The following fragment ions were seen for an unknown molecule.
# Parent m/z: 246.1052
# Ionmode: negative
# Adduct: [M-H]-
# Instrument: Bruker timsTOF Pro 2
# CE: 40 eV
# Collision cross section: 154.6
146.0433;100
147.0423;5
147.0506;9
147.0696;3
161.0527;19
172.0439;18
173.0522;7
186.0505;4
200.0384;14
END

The [M-H]- assignment implies a neutral mass of 246.1052 + 1.0073 = 247.1125 Da.
Accurate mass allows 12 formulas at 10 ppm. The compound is C13H14FN3O (+1.6 ppm, 8 rings plus double bonds).
Assign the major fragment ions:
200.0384 C11H5FN2O-, loss of C2H8N
173.0522 C10H6FN2-, loss of C3H7NO
161.0527 C9H6FN2-, loss of C4H7NO
147.0506 C9H6FN-, loss of C4H7N2O
146.0433 C9H5FN-, loss of C4H8N2O
Product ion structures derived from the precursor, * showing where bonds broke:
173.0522 *CNc1ccnc2cc(F)ccc12
161.0527 *Nc1ccnc2cc(F)ccc12
147.0506 *c1ccnc2cc(F)ccc12
146.0433 *c1ccnc2cc(F)ccc12
Hit: 2-[(7-fluoroquinolin-4-yl)amino]-N,N-dimethylacetamide, C13H14FN3O, CN(C)C(=O)CNc1ccnc2cc(F)ccc12
